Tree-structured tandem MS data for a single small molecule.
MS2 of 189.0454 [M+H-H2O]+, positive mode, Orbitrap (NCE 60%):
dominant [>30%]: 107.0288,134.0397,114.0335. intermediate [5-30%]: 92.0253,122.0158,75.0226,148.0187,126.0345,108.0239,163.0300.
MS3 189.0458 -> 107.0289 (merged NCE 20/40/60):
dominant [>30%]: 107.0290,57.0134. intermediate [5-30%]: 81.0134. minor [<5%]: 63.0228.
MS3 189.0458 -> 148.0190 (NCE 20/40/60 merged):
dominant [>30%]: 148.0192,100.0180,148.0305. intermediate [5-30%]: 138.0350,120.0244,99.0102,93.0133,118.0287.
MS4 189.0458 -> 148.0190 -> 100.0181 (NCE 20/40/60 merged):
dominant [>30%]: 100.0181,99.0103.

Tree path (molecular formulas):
C10H6FN2O+ -(C3H2N2O)-> C7H4F+
C10H6FN2O+ -(C2H3N)-> C8H3FNO+ -(CHFO)-> C7H2N+
{"formula": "C10H7FN2O2", "smiles": "O=C(O)c1c(F)cccc1-n1cccn1"}
